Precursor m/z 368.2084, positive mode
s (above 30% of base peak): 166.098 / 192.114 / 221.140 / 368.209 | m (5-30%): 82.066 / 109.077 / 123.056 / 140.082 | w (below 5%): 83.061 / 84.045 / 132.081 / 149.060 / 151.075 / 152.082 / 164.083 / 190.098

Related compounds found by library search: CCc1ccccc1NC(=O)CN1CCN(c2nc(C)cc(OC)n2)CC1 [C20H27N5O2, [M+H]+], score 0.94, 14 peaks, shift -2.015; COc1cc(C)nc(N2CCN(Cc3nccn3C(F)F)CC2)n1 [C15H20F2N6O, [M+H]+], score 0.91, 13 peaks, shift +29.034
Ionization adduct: [M+H]+
Which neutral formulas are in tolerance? C20H25N5O2 (+0.8 ppm), C20H33NOS2 (+2.1 ppm), C15H25F4N5O (+4.4 ppm), C17H26F5N3 (-9.7 ppm); 34 CHNOPSFCl formulas within 10 ppm
Anyone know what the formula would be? C20H25N5O2
Give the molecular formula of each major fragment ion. 221.140 C11H17N4O+; 192.114 C10H14N3O+; 166.098 C8H12N3O+
Substructures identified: amide; methoxy; tertiary amine; benzene ring; piperazine; pyrimidine
Proposed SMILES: COc1cc(C)nc(N2CCN(CC(=O)N3CCc4ccccc43)CC2)n1
Instrument: Bruker timsTOF Pro 2
Which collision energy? stepped 20/40/60 eV
CCS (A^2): 196.8
